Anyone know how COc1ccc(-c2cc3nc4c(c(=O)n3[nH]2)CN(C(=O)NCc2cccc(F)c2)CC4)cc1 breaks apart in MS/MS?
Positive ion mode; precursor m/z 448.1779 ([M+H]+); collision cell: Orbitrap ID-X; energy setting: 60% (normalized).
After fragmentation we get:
[268.1081,100] C15H14N3O2+
[280.1083,42] C16H14N3O2+
[109.0445,22] C7H6F+
[252.1105,16]
[126.0546,14]
[173.0708,11] C10H9N2O+
[80.0491,10]
[108.0440,9]
[265.0845,8]
[96.0440,8] C5H6NO+
[237.0876,8]
[148.1116,7]
[225.1016,7]
[323.1142,5] C17H15N4O3+
[295.1190,5] C16H15N4O2+
[226.0975,5] C13H12N3O+
[256.1079,4] C14H14N3O2+
[297.1348,4] C16H17N4O2+
[266.0925,4] C15H12N3O2+
[209.0840,4]
